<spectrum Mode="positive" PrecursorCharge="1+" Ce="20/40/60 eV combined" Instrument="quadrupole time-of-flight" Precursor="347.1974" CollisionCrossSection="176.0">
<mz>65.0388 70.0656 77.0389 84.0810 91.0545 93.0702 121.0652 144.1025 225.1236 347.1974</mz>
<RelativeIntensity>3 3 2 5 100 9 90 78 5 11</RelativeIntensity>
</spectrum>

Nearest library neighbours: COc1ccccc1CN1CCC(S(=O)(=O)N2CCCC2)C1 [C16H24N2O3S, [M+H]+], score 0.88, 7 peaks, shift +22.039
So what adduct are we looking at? [M+H]+
Which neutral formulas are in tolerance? C19H26N2O4 (+2.5 ppm), C18H31ClO4 (-2.8 ppm), C16H30ClF3O2 (+4.3 ppm), C9H25ClF2N10 (-5.5 ppm), C14H26F4N2O3 (+6.3 ppm); 39 CHNOPSFCl formulas within 10 ppm
What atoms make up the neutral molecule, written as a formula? C19H26N2O4
Exercise: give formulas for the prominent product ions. 225.1236 C11H17N2O3+; 144.1025 C7H14NO2+; 121.0652 C8H9O+; 93.0702 C7H9+; 91.0545 C7H7+; 84.0810 C5H10N+
Which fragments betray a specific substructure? 91.0545 = benzyl/tropylium; 70.0656 = pyrrolinium (proline/pyrrolidine immonium)
Structure, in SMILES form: COc1ccccc1COCC(O)CN1CCCC1c1cc(C)no1
Compound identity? 1-[(2-methoxyphenyl)methoxy]-3-[2-(3-methyl-1,2-oxazol-5-yl)pyrrolidin-1-yl]propan-2-ol
